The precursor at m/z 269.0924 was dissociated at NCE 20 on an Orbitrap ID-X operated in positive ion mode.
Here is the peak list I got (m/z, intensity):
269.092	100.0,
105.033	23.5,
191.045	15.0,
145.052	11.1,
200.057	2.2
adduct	[M+H]+
neutral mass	268.0848
formula	C15H12N2O3
groups	ketone, aniline nitrogen, nitro, benzene ring
smiles	O=C(C=CNc1cccc([N+](=O)[O-])c1)c1ccccc1
